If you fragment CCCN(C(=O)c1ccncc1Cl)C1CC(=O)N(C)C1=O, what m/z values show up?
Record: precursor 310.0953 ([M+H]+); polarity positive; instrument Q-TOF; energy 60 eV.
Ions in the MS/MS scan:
strong (>30%): 113.004 114.011
medium (5-30%): 78.035 79.042 111.996 139.991
weak (<5%): 84.985 112.040 113.036 119.061 130.006 140.998
